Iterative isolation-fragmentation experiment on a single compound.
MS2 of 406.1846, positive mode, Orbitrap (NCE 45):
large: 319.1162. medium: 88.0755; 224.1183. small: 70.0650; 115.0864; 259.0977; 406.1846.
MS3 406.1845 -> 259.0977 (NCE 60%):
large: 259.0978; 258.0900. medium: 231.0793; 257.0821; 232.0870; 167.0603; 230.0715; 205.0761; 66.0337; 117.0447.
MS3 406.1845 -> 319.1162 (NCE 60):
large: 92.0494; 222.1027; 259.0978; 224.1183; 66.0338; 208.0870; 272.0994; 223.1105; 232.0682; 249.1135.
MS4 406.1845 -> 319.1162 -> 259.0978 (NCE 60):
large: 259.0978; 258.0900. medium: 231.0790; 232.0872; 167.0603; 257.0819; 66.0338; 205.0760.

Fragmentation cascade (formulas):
C20H23F3N5O+ -(C4H9NO)-> C16H14F3N4+ -(F3H3)-> C16H11N4+
Which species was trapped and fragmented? [M+H]+
So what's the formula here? C20H22F3N5O
SMILES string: Cc1cc(N2CCN(CCO)CC2)n2nc(C(F)(F)F)c(-c3ccccc3)c2n1
Annotated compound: 2-(4-(5-methyl-3-phenyl-2-(trifluoromethyl)pyrazolo[1,5-a]pyrimidin-7-yl)piperazin-1-yl)ethanol
